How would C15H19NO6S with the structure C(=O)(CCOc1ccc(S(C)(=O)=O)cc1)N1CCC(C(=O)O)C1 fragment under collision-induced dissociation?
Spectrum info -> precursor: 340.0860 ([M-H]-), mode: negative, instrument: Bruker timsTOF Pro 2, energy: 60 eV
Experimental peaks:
92.0264 100
108.0213 95
155.9889 61
171.0117 26
Collision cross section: 194.6
